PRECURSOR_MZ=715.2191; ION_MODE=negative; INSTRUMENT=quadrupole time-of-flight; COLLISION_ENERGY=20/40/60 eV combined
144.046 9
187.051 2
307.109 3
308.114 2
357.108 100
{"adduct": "[2M-H]-", "neutral_mass": "358.1129", "formula": "C19H16F2N2O3", "smiles": "O=C(NCCc1ccccc1OC(F)F)c1c[nH]c(=O)c2ccccc12"}
